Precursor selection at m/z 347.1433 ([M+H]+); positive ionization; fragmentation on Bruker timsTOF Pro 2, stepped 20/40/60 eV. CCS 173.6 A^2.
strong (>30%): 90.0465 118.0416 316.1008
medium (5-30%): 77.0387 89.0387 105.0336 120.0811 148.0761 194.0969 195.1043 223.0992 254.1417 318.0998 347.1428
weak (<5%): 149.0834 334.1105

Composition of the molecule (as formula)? C18H22N2O3S
Top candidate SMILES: CCS(=O)(=O)c1ccc(N(C)Cc2ccc(C(=O)NC)cc2)cc1
Compound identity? 4-({[4-(ethanesulfonyl)phenyl](methyl)amino}methyl)-N-methylbenzamide
